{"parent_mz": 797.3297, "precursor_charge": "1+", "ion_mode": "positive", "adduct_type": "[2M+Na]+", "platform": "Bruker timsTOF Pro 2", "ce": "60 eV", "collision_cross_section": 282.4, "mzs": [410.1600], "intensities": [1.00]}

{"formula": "C22H21N5O2"}
